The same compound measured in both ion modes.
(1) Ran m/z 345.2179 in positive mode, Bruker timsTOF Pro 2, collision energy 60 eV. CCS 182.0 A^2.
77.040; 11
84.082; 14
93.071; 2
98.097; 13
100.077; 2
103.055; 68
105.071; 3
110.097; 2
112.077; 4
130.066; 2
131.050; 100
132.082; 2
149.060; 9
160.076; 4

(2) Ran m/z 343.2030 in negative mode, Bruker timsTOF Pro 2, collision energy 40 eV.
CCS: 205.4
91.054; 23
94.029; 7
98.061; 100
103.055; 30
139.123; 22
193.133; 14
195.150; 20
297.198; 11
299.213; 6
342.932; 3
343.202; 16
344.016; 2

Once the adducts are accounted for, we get 344.2106 from 345.2179 as [M+H]+, 344.2103 from 343.2030 as [M-H]-.
{"formula": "C20H28N2O3", "fragments": "from the [M-H]- precursor, 195.150 C11H19N2O-, 139.123 C8H15N2-, 103.055 C8H7-, 98.061 C5H8NO-, 91.054 C7H7-", "smiles": "c1(C(=O)O)ccccc1CCN1CCC(CN2CCCCC2=O)CC1", "name": "2-(2-{4-[(2-oxopiperidin-1-yl)methyl]piperidin-1-yl}ethyl)benzoic acid"}
